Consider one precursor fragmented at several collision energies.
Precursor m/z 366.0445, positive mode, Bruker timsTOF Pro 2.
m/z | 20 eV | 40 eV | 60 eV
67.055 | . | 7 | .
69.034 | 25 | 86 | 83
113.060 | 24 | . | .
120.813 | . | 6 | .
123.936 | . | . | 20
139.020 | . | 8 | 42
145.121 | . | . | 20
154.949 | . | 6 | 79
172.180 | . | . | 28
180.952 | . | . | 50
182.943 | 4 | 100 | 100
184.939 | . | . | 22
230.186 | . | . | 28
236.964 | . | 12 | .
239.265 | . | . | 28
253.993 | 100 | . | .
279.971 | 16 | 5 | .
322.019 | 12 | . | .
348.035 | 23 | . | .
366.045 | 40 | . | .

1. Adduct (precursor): [M+H]+
2. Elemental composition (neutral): C15H16BrN3O3
3. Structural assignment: CC1OCCC1C(=O)NCc1noc(-c2cccc(Br)c2)n1
